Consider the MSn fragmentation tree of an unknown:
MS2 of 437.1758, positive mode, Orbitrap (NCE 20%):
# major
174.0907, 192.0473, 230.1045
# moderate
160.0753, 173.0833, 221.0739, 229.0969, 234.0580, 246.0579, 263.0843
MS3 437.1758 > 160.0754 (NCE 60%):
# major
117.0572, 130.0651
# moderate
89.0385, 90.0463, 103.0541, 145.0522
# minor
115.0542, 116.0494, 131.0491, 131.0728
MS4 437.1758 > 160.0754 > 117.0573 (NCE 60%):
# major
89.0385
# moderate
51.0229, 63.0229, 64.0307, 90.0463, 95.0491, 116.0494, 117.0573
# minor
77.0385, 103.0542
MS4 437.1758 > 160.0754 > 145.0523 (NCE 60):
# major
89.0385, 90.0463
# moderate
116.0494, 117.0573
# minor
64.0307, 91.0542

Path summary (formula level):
C22H25N6O2S+ -(C12H15N5OS)-> C10H10NO+ -(C2H3O)-> C8H7N+
C22H25N6O2S+ -(C12H15N5OS)-> C10H10NO+ -(CH3)-> C9H7NO+
1. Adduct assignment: [M+H]+
2. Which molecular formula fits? C22H24N6O2S
3. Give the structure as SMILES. CCc1ccccc1-n1nnnc1SCC(=O)NCCc1c[nH]c2cc(OC)ccc12
